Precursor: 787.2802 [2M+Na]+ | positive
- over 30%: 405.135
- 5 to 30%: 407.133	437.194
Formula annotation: C22H23ClN2O2. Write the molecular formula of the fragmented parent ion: C44H46Cl2N4NaO4+. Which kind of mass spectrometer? Bruker timsTOF Pro 2. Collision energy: 20/40/60 eV combined. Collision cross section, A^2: 270.7.
